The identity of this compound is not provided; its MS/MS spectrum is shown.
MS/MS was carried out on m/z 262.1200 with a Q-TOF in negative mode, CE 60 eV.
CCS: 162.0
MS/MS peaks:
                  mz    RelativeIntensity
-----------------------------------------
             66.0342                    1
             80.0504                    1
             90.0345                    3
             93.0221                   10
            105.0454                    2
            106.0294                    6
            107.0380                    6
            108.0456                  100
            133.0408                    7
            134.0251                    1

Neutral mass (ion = [M-H]-): 262.1200 + 1.0073 = 263.1273 Da.
10 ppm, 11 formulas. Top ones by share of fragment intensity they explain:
C13H17N3O3 +1.1 ppm, 100%
C10H18FN3O4 -3.3 ppm, 86%
C8H18ClN7O +4.3 ppm, 87%
C7H18N7O2P +5.0 ppm, 94%
Consensus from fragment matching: C13H17N3O3 (+1.1 ppm error, RDBE 7).
Formulas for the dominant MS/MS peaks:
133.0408 C7H5N2O-, loss of C6H11NO2
108.0456 C6H6NO-, loss of C7H10N2O2
107.0380 C6H5NO-, loss of C7H11N2O2
106.0294 C6H4NO-, loss of C7H12N2O2
93.0221 C5H3NO-, loss of C8H13N2O2
90.0345 C6H4N-, loss of C7H12N2O3
Fragment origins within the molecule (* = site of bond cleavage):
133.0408 *NC(=O)c1c(C)ccnc1*
108.0456 *c1c(C)ccnc1O
107.0380 *c1c(C)ccnc1O
106.0294 *c1c(C)ccnc1O
Identity: 2-hydroxy-4-methyl-N-(7-oxoazepan-4-yl)pyridine-3-carboxamide, C13H17N3O3, structure Cc1ccnc(O)c1C(=O)NC1CCNC(=O)CC1.
Without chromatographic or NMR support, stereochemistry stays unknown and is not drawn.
